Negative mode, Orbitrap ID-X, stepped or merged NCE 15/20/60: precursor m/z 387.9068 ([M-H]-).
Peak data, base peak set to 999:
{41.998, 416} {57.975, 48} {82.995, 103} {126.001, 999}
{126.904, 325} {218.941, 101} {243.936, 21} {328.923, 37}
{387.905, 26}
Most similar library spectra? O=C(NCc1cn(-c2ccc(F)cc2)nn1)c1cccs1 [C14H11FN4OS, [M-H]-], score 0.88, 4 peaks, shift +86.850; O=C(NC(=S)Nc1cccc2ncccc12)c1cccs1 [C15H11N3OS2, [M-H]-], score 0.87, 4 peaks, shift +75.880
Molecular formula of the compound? C11H8IN3OS2
Which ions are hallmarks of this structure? 126.904 = iodide; 41.998 = cyanate
Predicted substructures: amide, pyridine, thiophene
Putative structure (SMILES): O=C(NC(=S)Nc1ccc(I)cn1)c1cccs1
